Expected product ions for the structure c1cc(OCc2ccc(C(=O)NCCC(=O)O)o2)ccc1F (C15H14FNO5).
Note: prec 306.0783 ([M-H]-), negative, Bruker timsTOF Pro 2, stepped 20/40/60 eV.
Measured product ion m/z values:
# m/z	Relative
234.0573	1.00
306.0786	0.70
110.0248	0.41
163.0564	0.30
191.0513	0.12
135.0254	0.11
161.0409	0.09
124.0329	0.08
148.0338	0.05
122.0250	0.04
149.0404	0.03
182.0461	0.03
CCS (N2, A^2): 165.0
